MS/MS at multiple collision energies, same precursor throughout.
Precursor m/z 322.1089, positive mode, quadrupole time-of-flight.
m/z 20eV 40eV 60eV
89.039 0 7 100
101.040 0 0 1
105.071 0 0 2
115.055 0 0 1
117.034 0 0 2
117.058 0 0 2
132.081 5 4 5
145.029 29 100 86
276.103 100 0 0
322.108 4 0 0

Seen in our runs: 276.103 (C18H14NO2+) tops the low-energy scan, 89.039 (C7H5+) tops the high-energy scan.
1. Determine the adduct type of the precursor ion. [M+H]+
2. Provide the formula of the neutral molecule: C19H15NO4
3. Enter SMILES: O=C(O)C1c2ccccc2CCN1C(=O)c1cc2ccccc2o1
4. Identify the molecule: 2-(1-benzofuran-2-carbonyl)-1,2,3,4-tetrahydroisoquinoline-1-carboxylic acid
